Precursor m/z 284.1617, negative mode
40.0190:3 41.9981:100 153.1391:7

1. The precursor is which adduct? [M+HCOO]-
2. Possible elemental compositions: C12H21N3O2 (+0.5 ppm), C7H22ClN7 (+4.1 ppm), C9H22FN3O3 (-4.3 ppm)
3. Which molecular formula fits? C12H21N3O2
4. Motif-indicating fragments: 41.9981 = cyanate
5. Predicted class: Organoheterocyclic compounds > Diazines > Pyrimidines and pyrimidine derivatives
6. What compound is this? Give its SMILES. CCCCCCCCNc1cc(=O)[nH]c(=O)[nH]1
7. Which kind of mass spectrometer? Orbitrap ID-X
8. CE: NCE 60%
